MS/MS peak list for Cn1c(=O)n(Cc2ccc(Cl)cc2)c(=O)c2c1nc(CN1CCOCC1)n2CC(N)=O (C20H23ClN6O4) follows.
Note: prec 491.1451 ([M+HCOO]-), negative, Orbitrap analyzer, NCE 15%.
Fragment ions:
# intense (30-100%)
445.1382 [C20H22ClN6O4-]
# moderate (5-30%)
41.9980 [CNO-]; 44.9975
